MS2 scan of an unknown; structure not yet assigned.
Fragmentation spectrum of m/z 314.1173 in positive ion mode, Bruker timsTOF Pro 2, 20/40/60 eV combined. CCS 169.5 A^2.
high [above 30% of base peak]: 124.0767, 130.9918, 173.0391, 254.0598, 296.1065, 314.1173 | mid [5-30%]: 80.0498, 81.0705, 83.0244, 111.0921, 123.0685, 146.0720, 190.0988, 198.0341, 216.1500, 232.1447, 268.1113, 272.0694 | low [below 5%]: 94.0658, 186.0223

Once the [M+H]+ adduct is accounted for, M = 314.1173 - 1.0073 = 313.1100 Da.
Filtering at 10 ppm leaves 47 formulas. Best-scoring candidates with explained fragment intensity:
C12H17FN5O2P -1.2 ppm, 84%
C13H19N3O4S +1.3 ppm, 100%
C10H20FN3O5S -2.4 ppm, 83%
C11H21FNO6P +3.1 ppm, 92%
C8H20ClN7O2S +4.0 ppm, 96%
In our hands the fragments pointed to C13H19N3O4S: +1.3 ppm, RDBE 6.
Interpretation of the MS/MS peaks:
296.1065 C13H18N3O3S+, loss of water (H2O)
254.0598 C10H12N3O3S+, loss of C3H8O
173.0391 C6H9N2O2S+, loss of C7H11NO2
130.9918 C3H3N2O2S+, loss of C10H17NO2
124.0767 C7H10NO+, loss of C6H10N2O3S
Portions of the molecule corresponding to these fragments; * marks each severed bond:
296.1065 *C(=O)C1CC2CCC1N2S(=O)(=O)c1cnn(C(C)C)c1
254.0598 *C(=O)C1CC2CCC1N2S(=O)(=O)c1cnn(*)c1
173.0391 *S(=O)(=O)c1cnn(C(C)C)c1
130.9918 *n1cc(S(*)(=O)=O)cn1
Spectrum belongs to 7-{[1-(propan-2-yl)-1H-pyrazol-4-yl]sulfonyl}-7-azabicyclo[2.2.1]heptane-2-carboxylic acid (C13H19N3O4S); structure given as CC(C)n1cc(S(=O)(=O)N2C3CCC2C(C(=O)O)C3)cn1.
